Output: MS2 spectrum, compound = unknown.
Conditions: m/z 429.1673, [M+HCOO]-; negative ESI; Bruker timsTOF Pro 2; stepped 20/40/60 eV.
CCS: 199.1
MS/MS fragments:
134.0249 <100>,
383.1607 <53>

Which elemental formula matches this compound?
C21H24N2O5
Identify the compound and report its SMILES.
COc1ccc(OC)c(C(C)NC(=O)CCCn2c(=O)oc3ccccc32)c1
